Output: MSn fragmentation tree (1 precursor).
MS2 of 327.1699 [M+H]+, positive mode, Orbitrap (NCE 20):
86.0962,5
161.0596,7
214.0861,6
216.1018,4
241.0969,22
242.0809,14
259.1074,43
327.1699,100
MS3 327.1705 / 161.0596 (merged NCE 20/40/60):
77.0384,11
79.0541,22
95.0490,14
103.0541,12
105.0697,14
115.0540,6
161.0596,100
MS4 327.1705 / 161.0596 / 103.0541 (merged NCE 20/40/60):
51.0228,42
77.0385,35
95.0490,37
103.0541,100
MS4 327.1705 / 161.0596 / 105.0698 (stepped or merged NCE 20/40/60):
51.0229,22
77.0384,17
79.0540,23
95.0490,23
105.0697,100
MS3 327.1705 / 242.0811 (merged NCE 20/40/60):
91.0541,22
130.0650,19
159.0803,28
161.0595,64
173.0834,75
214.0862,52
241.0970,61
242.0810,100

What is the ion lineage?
C19H23N2O3+, minus C5H11N gives C14H12NO3+
What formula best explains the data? C19H22N2O3. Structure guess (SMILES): CC1Cc2cc(-c3cc(CC(=O)NC4CCCC4)no3)ccc2O1.
